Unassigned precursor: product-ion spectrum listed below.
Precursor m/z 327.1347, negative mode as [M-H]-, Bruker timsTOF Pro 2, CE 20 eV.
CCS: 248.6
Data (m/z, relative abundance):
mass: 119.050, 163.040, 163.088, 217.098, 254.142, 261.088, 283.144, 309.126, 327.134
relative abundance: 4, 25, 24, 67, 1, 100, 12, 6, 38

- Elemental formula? C18H20N2O4
- Can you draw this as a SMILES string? N(C(=O)C1C2C=CC(C2)C1C(=O)O)c1cccc(C(=O)N(C)C)c1
